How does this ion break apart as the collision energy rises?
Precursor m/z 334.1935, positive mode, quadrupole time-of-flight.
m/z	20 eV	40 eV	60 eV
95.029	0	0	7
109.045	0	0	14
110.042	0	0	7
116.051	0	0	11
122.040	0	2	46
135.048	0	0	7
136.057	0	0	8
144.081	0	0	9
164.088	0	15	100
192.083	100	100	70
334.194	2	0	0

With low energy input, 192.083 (C11H11FNO+) is the prominent product ion; with high energy input, 164.088 (C10H11FN+) is.
{"adduct": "[M+H]+", "fragments": "192.083 C11H11FNO+, 164.088 C10H11FN+, 122.040 C7H5FN+, 109.045 C7H6F+", "formula": "C18H24FN3O2", "smiles": "CC1(C)NC(=O)CCC1NC(=O)c1ccc(N2CCCC2)c(F)c1"}
